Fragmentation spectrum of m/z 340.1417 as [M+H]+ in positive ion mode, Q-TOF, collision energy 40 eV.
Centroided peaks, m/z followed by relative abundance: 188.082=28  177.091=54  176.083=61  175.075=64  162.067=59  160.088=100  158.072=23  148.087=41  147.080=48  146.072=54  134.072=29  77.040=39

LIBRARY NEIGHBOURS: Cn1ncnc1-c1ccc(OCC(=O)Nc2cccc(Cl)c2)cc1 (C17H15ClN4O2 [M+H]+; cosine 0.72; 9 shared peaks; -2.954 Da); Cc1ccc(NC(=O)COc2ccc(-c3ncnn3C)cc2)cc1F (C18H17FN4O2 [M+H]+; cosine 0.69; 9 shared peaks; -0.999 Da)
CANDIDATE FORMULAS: C11H23Cl2N7O (+0.9 ppm), C11H22ClF4N3O2 (+2.2 ppm), C16H25Cl2F2N (+3.6 ppm), C17H17N5O3 (+3.8 ppm), C15H27Cl2NO3 (-7.0 ppm); 46 CHNOPSFCl formulas within 10 ppm
FORMULA: C17H17N5O3
SMILES: COc1ccc(NC(=O)COc2ccccc2)cc1-n1nnnc1C
